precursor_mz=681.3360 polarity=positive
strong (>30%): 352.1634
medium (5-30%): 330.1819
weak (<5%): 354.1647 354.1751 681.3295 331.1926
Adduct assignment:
[2M+Na]+
State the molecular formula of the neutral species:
C18H23N3O3
Which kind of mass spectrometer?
Bruker timsTOF Pro 2
Which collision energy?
20 eV
CCS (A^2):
257.8
